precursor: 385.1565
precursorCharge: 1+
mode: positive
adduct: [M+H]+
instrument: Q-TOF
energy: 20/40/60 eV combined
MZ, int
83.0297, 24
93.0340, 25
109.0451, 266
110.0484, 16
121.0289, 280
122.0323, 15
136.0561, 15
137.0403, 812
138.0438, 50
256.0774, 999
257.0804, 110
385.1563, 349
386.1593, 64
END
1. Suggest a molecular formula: C21H21FN2O4
2. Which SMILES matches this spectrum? Cc1cc(F)cc(C(=O)Nc2ccc(C(=O)N3CCC(C(=O)O)CC3)cc2)c1
